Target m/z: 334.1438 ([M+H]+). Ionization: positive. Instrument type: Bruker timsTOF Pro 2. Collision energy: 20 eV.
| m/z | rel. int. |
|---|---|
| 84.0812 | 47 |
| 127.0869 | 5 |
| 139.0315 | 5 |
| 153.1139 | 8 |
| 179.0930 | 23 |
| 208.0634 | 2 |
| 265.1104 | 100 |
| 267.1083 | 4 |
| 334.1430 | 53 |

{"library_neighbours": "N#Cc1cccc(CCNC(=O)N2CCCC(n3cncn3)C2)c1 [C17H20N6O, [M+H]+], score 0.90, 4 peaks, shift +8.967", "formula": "C16H20ClN5O", "fragments": "265.1104 C14H18ClN2O+; 179.0930 C8H11N4O+; 153.1139 C7H13N4+; 139.0315 C8H8Cl+; 127.0869 C6H11N2O+; 84.0812 C5H10N+", "diagnostic_ions": "84.0812 = tetrahydropyridinium (piperidine type)", "name": "N-[(5-chloro-2-methylphenyl)methyl]-3-(1H-1,2,4-triazol-1-yl)piperidine-1-carboxamide", "smiles": "c1ncnn1C1CCCN(C(=O)NCc2cc(Cl)ccc2C)C1"}
